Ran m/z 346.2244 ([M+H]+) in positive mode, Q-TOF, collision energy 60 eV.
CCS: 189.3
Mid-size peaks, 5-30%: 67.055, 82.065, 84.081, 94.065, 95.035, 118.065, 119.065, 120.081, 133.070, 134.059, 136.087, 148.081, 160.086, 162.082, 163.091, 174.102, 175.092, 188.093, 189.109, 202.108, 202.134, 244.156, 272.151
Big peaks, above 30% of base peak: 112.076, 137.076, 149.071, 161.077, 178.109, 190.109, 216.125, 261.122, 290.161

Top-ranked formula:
C18H27N5O2
Proposed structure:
CCCc1cc(N2CCC(C(=O)OC(C)(C)C)CC2)n2ncnc2n1
Compound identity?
tert-butyl 1-{5-propyl-[1,2,4]triazolo[1,5-a]pyrimidin-7-yl}piperidine-4-carboxylate
